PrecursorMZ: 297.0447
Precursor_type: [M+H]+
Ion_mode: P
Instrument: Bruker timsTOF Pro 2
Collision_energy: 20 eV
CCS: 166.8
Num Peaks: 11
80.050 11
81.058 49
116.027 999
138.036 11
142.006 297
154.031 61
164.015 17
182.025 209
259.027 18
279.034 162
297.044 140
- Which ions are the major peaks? 279.034 C13H9ClFN2O2+; 182.025 C8H5FNO3+; 154.031 C7H5FNO2+; 116.027 C5H7ClN+; 81.058 C5H7N+
- Ion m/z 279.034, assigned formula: C13H9ClFN2O2+
- What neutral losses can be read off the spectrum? H2O (water) to 279.034
- Suggest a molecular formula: C13H10ClFN2O3
- Resolved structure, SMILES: Cn1cc(Cl)cc1C(=O)Nc1cc(C(=O)O)ccc1F
